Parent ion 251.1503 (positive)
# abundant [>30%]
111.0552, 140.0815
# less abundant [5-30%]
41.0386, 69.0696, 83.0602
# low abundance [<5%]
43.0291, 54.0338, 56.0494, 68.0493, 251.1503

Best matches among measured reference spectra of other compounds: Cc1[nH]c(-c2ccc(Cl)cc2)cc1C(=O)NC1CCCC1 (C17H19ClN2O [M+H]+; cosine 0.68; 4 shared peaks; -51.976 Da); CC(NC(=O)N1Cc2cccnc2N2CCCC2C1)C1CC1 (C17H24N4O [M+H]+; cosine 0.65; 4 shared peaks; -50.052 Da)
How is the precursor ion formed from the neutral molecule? [M+H]+
Formulas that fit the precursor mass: C12H18N4O2 (+0.2 ppm), C12H26OS2 (+2.1 ppm), C7H19ClN8 (+3.6 ppm), C9H19FN4O3 (-4.4 ppm)
Composition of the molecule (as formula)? C12H18N4O2
Give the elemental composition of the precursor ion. C12H19N4O2+
Fragment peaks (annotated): 140.0815 C6H10N3O+; 111.0552 C5H7N2O+; 83.0602 C4H7N2+; 69.0696 C5H9+; 56.0494 C3H6N+; 41.0386 C3H5+
What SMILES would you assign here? n1oc(CNC(=O)NC2CCCC2)nc1C1CC1
MS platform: Orbitrap ID-X, MSn scans merged into one pseudo-MS2
Which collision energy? stepped or merged NCE 15/20/40/60
